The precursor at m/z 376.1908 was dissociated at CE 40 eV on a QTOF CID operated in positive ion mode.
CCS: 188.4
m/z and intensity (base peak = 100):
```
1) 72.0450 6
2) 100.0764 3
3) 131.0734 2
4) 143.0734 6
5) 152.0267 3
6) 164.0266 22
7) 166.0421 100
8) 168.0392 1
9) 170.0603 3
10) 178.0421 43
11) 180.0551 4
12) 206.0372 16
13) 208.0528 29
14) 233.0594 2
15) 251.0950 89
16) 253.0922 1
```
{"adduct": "[M+H]+", "neutral_mass": "375.1826", "candidate_formulas": "C19H26ClN5O (+2.5 ppm), C12H28F2N5O4P (-3.1 ppm), C12H29N3O10 (-4.7 ppm), C16H29F4NO2S (-5.3 ppm); 65 CHNOPSFCl formulas within 10 ppm", "formula": "C19H26ClN5O", "fragments": "251.0950 C13H16ClN2O+, 208.0528 C11H11ClNO+, 206.0372 C11H9ClNO+, 178.0421 C10H9ClN+, 166.0421 C9H9ClN+, 164.0266 C9H7ClN+, 143.0734 C10H9N+, 72.0450 C3H6NO+", "smiles": "CC(C)Cn1ncnc1CN1CC(CC(=O)N(C)C)c2cc(Cl)ccc21"}
